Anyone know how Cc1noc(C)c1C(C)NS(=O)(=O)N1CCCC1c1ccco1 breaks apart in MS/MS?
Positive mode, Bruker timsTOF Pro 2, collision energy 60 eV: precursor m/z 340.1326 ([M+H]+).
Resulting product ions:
Product m/z: 82.065 109.040 77.039 70.065 136.076 91.055 68.049 103.055 124.063 80.050 95.050 110.060 124.076 94.029 67.042 203.050 79.055 93.034 93.071
Int.: 1.000 0.286 0.245 0.217 0.198 0.193 0.191 0.186 0.184 0.183 0.133 0.131 0.124 0.111 0.102 0.101 0.092 0.070 0.067
ann: [C5H8N+] - [C6H5+] [C4H8N+] [C8H10NO+] [C7H7+] [C4H6N+] [C8H7+] [C6H8N2O+] [C5H6N+] [C6H7O+] [C6H8NO+] [C7H10NO+] [C5H4NO+] [C4H5N+] - [C6H7+] [C6H5O+] [C7H9+]
CCS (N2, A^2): 172.0
